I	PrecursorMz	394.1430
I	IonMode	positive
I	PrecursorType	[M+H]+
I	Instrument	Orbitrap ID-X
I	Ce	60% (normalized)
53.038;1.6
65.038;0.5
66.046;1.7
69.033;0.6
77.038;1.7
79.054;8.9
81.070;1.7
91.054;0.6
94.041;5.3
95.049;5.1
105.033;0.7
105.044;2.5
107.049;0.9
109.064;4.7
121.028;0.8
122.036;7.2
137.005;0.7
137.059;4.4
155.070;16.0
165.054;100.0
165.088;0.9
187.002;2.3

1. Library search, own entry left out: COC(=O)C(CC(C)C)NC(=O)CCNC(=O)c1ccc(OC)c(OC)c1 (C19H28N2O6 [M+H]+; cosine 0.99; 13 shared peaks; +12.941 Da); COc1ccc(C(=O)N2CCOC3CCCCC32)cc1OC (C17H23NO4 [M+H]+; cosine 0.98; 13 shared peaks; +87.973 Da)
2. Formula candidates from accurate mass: C18H23N3O5S (-0.3 ppm), C20H20N5O2P (+0.7 ppm), C14H26ClF2NO7 (-2.2 ppm), C11H26ClF2N7S2 (+2.4 ppm), C15H24FN3O6S (-3.2 ppm); 68 CHNOPSFCl formulas within 5 ppm
3. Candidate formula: C18H23N3O5S
4. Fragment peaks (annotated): 165.054 C9H9O3+, 137.059 C8H9O2+, 109.064 C7H9O+, 95.049 C6H7O+, 79.054 C6H7+
5. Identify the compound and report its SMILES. COc1ccc(C(=O)N2CCC(S(=O)(=O)c3nccn3C)CC2)cc1OC
